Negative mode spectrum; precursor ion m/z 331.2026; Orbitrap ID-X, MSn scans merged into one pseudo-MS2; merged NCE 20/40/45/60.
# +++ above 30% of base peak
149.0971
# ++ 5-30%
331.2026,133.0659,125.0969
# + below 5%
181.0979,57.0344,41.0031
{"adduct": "[M-H]-", "neutral_mass": "332.2100", "formula": "C19H28N2O3", "fragments": "149.0971 C10H13O-; 133.0659 C9H9O-", "smiles": "CC(C)(C)c1ccc(OCC(=O)NNC(=O)C2CCCCC2)cc1", "name": "N'-[2-(4-tert-butylphenoxy)acetyl]cyclohexanecarbohydrazide"}
